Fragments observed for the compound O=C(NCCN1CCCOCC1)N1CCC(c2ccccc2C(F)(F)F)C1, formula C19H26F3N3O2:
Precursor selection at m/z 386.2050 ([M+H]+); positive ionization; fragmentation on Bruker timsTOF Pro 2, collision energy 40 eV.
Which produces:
99.0560 (3), 113.0716 (3), 127.0873 (5), 143.0823 (6), 171.1135 (35), 199.0737 (10), 216.1004 (3), 285.1218 (100)
